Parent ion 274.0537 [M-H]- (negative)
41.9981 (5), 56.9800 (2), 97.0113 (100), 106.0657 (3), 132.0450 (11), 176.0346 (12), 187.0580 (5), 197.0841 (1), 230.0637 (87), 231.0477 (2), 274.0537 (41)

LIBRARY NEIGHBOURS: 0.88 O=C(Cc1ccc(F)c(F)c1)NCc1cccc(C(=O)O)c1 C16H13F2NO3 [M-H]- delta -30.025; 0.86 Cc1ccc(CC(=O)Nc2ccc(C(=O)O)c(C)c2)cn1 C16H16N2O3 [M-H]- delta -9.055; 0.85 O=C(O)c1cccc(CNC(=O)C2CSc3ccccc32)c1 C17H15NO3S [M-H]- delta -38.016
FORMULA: C14H13NO3S
DIAGNOSTIC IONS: 41.9981 = cyanate
SMILES: Cc1cc(NC(=O)c2cscc2C)ccc1C(=O)O
INSTRUMENT: Orbitrap ID-X
COLLISION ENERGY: NCE 30
